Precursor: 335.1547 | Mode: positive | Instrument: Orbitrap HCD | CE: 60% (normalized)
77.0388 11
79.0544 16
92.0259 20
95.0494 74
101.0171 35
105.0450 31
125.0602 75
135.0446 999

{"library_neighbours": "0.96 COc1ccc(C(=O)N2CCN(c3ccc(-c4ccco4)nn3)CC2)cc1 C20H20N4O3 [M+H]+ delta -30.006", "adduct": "[M+H]+", "neutral_mass": "334.1463", "formula": "C16H22N4O2S", "fragments": "135.0446 C8H7O2+, 105.0450 C6H5N2+, 95.0494 C6H7O+", "rdbe": "8", "smiles": "CCCCn1c(CNC(=O)c2ccc(OC)cc2)nnc1SC"}
